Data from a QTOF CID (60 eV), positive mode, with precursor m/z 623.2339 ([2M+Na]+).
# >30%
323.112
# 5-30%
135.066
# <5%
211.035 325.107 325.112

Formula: C15H16N4O3
Precursor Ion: C30H32N8NaO6+
